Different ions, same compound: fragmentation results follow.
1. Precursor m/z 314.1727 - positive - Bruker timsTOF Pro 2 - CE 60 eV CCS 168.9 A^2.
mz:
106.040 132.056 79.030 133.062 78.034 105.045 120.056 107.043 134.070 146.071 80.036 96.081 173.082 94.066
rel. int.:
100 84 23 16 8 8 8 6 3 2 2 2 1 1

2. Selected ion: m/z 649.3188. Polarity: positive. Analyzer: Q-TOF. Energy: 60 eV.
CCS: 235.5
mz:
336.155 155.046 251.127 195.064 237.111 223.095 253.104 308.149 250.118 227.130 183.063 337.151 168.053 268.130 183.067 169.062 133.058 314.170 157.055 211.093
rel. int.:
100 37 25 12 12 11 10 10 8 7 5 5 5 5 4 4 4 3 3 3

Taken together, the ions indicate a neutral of 313.1654 from 314.1727 as [M+H]+, 313.1648 from 649.3188 as [2M+Na]+.
Question: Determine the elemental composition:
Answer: C15H19N7O
Question: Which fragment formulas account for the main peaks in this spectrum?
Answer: from the [2M+Na]+ precursor, 336.155 C15H19N7NaO+, 251.127 C13H16N4Na+, 237.111 C12H14N4Na+, 223.095 C11H12N4Na+, 195.064 C9H8N4Na+
Question: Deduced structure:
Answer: OC1(Cn2ccnn2)CCCN(Cc2cn3cccnc3n2)C1
